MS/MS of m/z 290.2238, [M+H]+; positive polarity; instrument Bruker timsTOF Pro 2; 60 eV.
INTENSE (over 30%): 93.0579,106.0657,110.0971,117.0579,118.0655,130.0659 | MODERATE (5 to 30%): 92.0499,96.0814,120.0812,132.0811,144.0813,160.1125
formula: C17H27N3O
smiles: CCC(C)NC(=O)CN1CCCC1CCc1ccccn1
